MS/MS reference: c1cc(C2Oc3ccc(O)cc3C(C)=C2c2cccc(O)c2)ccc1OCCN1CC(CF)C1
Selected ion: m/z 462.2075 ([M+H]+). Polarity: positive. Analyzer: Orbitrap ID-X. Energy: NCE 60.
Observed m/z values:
116.0866:100[C6H11FN+] 56.0492:78[C3H6N+] 253.0861:23[C16H13O3+] 73.0444:15[C4H6F+] 89.0631:9[C4H8FN+] 53.0383:7[C4H5+] 102.0710:4[C5H9FN+] 68.0491:4[C4H6N+] 55.0540:4[C4H7+] 88.0553:4[C4H7FN+] 74.0397:4[C3H5FN+] 107.0488:2[C7H7O+] 44.0493:2[C2H6N+]
